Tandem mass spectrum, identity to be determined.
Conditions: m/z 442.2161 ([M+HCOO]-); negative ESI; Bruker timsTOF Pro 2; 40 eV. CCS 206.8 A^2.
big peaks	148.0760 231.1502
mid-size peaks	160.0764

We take [M+HCOO]-, so the intact neutral weighs 442.2161 - 44.9982 = 397.2179 Da.
Of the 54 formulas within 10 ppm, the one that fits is C23H28FN3O2 (+3.4 ppm, RDBE 11).
MS2 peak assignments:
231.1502 C14H19N2O-, loss of C10H10FNO3
160.0764 C10H10NO-, loss of C14H19FN2O3
148.0760 C9H10NO-, loss of C15H19FN2O3
Each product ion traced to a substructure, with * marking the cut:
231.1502 *N1CCCN(C(=O)CCc2ccccc2)CC1
Confirmed: c1(F)ccc(CCNC(=O)N2CCCN(C(=O)CCc3ccccc3)CC2)cc1 (C23H28FN3O2).
